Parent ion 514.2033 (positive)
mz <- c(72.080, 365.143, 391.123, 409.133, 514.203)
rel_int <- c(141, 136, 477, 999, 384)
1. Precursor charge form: [M+H]+
2. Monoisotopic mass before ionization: 513.1947
3. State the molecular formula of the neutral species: C27H27N7O2S
4. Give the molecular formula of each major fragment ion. 391.123 C21H19N4O2S+; 365.143 C20H21N4OS+; 72.080 C4H10N+
5. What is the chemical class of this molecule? Diazanaphthalenes / Naphthyridines
6. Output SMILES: Cc1cnc(CNC(=O)c2c(=O)c3ccc(N4CCCN(C)CC4)nc3n3c2sc2ccccc23)cn1
7. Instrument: Orbitrap ID-X
8. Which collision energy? NCE 20/30 merged
